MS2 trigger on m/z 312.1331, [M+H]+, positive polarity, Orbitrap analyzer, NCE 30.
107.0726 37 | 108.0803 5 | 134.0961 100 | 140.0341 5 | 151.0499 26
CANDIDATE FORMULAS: C12H17F4N3O2 (+0.4 ppm), C10H14FN9O2 (+1.2 ppm), C10H22FN5OS2 (+2.7 ppm), C17H17N3O3 (-3.8 ppm); 20 CHNOPSFCl formulas within 5 ppm
FORMULA: C17H17N3O3
FRAGMENTS: 151.0499 C7H7N2O2+, 134.0961 C9H12N+, 107.0726 C7H9N+
SMILES: Cc1cccc(NC2CCN(c3cccc([N+](=O)[O-])c3)C2=O)c1
